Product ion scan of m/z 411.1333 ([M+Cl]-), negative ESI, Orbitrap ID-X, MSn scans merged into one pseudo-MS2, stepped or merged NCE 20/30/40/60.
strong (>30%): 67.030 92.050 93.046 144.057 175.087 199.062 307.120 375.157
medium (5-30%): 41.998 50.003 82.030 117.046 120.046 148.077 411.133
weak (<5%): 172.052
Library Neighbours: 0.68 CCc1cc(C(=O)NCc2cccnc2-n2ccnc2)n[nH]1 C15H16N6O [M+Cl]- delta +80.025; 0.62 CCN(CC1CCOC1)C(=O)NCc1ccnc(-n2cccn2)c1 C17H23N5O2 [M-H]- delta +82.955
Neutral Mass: 376.1648
Formula: C20H20N6O2
Fragments: 307.120 C17H15N4O2-, 199.062 C10H7N4O-, 175.087 C10H11N2O-, 144.057 C8H6N3-, 92.050 C6H6N-
Smiles: O=C(NCc1cccnc1-n1ccnc1)Nc1cccc(C(=O)NC2CC2)c1
